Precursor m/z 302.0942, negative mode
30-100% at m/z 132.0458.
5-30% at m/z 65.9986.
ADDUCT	[M-H]-
FORMULA	C18H13N3O2
GROUPS	amide, benzene ring, pyridine, furan
SMILES	C(=O)(Nc1cccc2cnccc12)c1cc2nc(C)ccc2o1
INSTRUMENT	Bruker timsTOF Pro 2
COLLISION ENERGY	60 eV
CCS	174.8
